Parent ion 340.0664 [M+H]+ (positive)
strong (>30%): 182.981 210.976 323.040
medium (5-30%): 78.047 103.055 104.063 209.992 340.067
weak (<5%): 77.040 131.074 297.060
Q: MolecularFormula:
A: C14H18BrN3O2
Q: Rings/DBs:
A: 7
Q: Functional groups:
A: amide; urea; benzene ring; pyrrolidine; aryl bromide
Q: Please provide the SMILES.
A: Cc1cc(C(=O)NC2CCN(C(N)=O)C2)c(C)cc1Br
Q: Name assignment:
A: 3-(4-bromo-2,5-dimethylbenzamido)pyrrolidine-1-carboxamide
Q: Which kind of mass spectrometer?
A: Bruker timsTOF Pro 2
Q: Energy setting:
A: 20/40/60 eV combined
Q: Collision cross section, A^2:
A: 174.4
